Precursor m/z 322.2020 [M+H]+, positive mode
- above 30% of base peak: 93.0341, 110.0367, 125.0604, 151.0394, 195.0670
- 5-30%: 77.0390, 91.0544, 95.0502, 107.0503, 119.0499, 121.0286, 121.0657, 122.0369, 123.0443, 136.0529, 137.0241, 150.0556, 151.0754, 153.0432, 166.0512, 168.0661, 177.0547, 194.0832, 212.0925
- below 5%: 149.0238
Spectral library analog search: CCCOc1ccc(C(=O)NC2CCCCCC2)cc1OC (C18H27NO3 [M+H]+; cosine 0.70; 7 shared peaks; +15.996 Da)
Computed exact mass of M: 321.1940
Formulas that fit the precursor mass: C15H28FNO5 (-1.3 ppm), C18H27NO4 (+2.2 ppm), C19H28FNS (+6.5 ppm), C16H26F3NO2 (+9.8 ppm); 16 CHNOPSFCl formulas within 10 ppm
Assigned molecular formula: C18H27NO4
Calculated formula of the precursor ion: C18H28NO4+
Proposed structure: c1(OC)ccc(C(=O)NC2CCCCCCC2)cc1OCCO
Instrument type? Bruker timsTOF Pro 2
Which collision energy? 40 eV
CCS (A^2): 185.0
